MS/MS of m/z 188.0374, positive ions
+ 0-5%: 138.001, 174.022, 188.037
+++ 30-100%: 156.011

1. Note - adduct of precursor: [M+H]+
2. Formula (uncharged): C7H9NO3S
3. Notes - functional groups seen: carboxylic acid; methoxy; thiazole
4. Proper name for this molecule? 2-(1-methoxyethyl)-1,3-thiazole-4-carboxylic acid
5. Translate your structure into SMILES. COC(C)c1nc(C(=O)O)cs1
6. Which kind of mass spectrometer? Orbitrap ID-X
7. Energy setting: 20% (normalized)
